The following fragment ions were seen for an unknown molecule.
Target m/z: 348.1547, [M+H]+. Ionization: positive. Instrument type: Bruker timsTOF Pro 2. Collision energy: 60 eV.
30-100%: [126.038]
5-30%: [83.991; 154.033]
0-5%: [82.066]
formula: C18H22FN3OS
smiles: C1(Nc2ccc(F)cc2)CCN(C(=O)c2cnc(CCC)s2)CC1
